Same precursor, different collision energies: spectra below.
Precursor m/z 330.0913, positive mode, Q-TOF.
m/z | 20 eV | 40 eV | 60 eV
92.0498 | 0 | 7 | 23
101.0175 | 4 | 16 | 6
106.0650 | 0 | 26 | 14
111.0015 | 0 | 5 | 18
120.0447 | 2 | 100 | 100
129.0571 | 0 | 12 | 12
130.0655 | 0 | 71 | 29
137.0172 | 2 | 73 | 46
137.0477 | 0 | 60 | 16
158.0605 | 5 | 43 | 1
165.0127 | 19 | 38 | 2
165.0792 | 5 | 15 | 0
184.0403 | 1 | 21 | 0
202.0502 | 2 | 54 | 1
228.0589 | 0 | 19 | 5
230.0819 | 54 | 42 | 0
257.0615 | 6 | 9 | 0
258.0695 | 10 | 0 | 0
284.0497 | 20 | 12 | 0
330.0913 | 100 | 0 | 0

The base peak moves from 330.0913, C16H16N3O3S+, at the lowest energy to 120.0447, C7H6NO+, at the highest.
- In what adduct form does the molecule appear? [M+H]+
- What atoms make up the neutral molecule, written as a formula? C16H15N3O3S
- Deduced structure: CCOC(=O)c1ccc(NCc2cc(=O)n3ccsc3n2)cc1
